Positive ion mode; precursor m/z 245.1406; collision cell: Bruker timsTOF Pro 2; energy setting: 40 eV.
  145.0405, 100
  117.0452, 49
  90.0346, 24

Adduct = [M+H]+
Candidate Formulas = C10H17FN4O2 (-0.9 ppm), C5H18ClFN8 (+2.6 ppm), C13H16N4O (+3.7 ppm), C13H24S2 (+5.7 ppm), C8H16F4N4 (+9.1 ppm); 9 CHNOPSFCl formulas within 10 ppm
Formula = C13H16N4O
Fragments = 145.0405 C8H5N2O+; 117.0452 C7H5N2+
Smiles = CC1CN(C(=O)c2cccc3cn[nH]c23)CCN1
